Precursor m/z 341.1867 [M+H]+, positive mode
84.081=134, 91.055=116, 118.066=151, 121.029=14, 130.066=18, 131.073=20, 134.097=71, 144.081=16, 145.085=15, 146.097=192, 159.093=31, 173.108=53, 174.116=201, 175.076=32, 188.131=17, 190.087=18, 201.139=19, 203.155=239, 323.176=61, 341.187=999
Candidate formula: C20H24N2O3. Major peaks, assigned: 323.176 C20H23N2O2+, 203.155 C13H19N2+, 174.116 C11H14N2+, 146.097 C10H12N+, 134.097 C9H12N+, 118.066 C8H8N+, 91.055 C7H7+, 84.081 C5H10N+. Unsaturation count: 10. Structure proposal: Cc1cccc(N2CCN(CCOc3ccccc3C(=O)O)CC2)c1. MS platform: Bruker timsTOF Pro 2. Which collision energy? 20/40/60 eV combined. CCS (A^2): 184.2.
